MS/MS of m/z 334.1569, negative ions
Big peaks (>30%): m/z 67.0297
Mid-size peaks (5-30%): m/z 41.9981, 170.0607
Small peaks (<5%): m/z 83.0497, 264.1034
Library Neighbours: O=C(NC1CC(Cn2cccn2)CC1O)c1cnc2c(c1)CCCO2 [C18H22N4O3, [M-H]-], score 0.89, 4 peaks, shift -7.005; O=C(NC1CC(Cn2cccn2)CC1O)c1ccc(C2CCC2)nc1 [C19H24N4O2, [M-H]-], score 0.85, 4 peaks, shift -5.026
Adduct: [M-H]-
Formula: C20H21N3O2
Smiles: O=C(NC1CC(Cn2ccnc2)CC1O)c1ccc2ccccc2c1
Instrument: Orbitrap ID-X
Collision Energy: 45% (normalized)
